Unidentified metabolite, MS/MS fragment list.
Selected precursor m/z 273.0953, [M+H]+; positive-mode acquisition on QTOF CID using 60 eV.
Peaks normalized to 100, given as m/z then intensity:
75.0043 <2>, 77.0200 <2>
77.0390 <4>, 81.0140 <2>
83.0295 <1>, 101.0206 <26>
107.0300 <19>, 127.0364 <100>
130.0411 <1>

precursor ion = C14H11F2N4+
fragments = 127.0364 C7H5F2+; 107.0300 C7H4F+; 77.0390 C6H5+
formula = C14H10F2N4
rdbe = 11
smiles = Fc1ccc(CNc2ccc3nccnc3n2)c(F)c1
